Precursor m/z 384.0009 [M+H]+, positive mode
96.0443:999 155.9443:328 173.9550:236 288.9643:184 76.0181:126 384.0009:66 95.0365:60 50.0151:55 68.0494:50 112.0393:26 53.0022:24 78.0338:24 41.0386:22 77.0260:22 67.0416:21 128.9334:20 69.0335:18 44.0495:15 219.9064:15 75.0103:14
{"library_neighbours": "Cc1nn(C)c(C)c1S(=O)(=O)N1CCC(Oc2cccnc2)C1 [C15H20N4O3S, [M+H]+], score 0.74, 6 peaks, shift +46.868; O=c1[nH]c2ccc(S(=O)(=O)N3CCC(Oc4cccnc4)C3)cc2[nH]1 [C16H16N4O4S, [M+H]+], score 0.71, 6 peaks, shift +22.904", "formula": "C14H14BrN3O3S", "fragments": "288.9643 C9H10BrN2O2S+, 155.9443 C5H3BrN+, 96.0443 C5H6NO+", "groups": "sulfonamide, pyridine, pyrrolidine, aryl bromide", "smiles": "O=S(=O)(c1cncc(Br)c1)N1CCC(Oc2ccncc2)C1", "instrument": "Orbitrap ID-X, MSn scans merged into one pseudo-MS2", "collision_energy": "merged NCE 20/30/40/60"}
